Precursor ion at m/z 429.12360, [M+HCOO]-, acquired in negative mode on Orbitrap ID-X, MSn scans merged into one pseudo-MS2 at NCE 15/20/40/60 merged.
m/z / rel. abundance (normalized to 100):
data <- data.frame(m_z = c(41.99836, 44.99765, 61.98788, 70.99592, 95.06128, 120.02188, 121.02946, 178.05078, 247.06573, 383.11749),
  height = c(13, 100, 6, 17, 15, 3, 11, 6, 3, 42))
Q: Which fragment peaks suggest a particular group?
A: 41.99836 = cyanate
Q: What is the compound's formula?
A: C19H20N4O3S
Q: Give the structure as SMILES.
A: COC(=O)c1ccc(C(=O)NCCc2csc(-n3nc(C)cc3C)n2)cc1
